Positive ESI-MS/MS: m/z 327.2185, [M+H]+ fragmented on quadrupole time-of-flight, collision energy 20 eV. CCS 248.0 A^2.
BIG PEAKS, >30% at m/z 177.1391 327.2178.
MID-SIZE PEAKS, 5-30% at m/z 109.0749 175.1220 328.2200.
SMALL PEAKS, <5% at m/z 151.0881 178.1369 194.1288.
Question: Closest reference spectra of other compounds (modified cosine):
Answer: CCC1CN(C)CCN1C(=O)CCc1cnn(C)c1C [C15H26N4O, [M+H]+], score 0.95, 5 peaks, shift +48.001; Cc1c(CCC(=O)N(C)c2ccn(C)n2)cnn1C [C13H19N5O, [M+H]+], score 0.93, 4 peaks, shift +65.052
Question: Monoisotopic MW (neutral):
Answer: 326.2107
Question: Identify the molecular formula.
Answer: C19H26N4O
Question: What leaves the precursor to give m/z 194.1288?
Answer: C9H11N
Question: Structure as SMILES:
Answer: c1(C(C)CC(=O)N2CCN(c3cccc(C)c3)CC2)cnn(C)c1
Question: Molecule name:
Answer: 3-(1-methyl-1H-pyrazol-4-yl)-1-[4-(3-methylphenyl)piperazin-1-yl]butan-1-one
